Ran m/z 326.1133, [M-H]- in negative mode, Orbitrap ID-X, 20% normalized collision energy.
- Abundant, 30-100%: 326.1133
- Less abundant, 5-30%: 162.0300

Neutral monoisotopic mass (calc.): 327.1219
Q: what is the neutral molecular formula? C17H17N3O4
Molecular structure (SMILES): C(Cn1c(=O)[nH]c2cccnc2c1=O)c1ccc(OC)c(OC)c1
